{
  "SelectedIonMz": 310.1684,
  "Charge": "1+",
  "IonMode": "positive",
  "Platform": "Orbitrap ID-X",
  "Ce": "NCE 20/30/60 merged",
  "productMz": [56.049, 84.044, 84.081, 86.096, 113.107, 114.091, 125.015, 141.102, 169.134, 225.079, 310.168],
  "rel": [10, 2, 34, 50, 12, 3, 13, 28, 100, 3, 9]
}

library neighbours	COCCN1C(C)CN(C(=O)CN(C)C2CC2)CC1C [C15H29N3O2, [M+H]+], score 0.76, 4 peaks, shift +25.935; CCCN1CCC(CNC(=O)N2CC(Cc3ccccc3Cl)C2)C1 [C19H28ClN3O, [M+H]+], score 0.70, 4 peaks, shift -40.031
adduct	[M+H]+
neutral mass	309.1608
candidate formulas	C11H21F2N5O3 (-0.4 ppm), C16H24ClN3O (+1.1 ppm), C15H24N3O2P (+1.6 ppm), C14H23N5OS (-3.9 ppm), C15H29Cl2NO (-4.8 ppm); 11 CHNOPSFCl formulas within 5 ppm
formula	C16H24ClN3O
precursor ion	C16H25ClN3O+
fragments	225.079 C11H14ClN2O+; 169.134 C9H17N2O+; 141.102 C7H13N2O+; 125.015 C7H6Cl+; 113.107 C6H13N2+; 86.096 C5H12N+; 84.081 C5H10N+; 56.049 C3H6N+
smiles	NC(CCNCc1ccc(Cl)cc1)C(=O)N1CCCCC1
